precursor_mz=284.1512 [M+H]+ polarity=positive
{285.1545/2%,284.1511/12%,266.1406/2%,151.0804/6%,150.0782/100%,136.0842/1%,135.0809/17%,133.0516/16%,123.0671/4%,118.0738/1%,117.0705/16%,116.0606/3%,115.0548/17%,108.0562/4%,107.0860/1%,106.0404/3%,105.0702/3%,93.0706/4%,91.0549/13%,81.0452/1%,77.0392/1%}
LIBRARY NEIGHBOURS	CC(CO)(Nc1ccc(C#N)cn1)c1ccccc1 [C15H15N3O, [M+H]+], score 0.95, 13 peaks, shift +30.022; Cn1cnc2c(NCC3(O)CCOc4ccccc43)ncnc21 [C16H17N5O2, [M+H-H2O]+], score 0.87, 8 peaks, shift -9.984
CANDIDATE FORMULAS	C12H18FN5O2 (-1.9 ppm), C15H17N5O (+2.2 ppm), C9H19F2N5O3 (-5.9 ppm), C11H23ClFN3O2 (-8.3 ppm); 17 CHNOPSFCl formulas within 10 ppm
FORMULA	C15H17N5O
FRAGMENTS	150.0782 C6H8N5+; 135.0809 C9H11O+; 115.0548 C9H7+
DIAGNOSTIC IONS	91.0549 = benzyl/tropylium
SMILES	Cc1ccccc1C(CO)Nc1ncnc2c1ncn2C
INSTRUMENT	Bruker timsTOF Pro 2
COLLISION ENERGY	20/40/60 eV combined
CCS	165.0
